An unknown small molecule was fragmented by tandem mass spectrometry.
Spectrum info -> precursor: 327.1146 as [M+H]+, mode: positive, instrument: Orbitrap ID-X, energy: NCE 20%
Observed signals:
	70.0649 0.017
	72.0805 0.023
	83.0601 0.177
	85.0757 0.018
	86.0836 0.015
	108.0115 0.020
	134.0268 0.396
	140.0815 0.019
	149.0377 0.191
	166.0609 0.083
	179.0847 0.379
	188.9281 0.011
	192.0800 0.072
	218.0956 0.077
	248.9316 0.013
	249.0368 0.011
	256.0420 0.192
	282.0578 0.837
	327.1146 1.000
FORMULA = C10H22N4O4S2
SMILES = CN(C)S(=O)(=O)N1CCN(S(=O)(=O)N2CCCC2)CC1
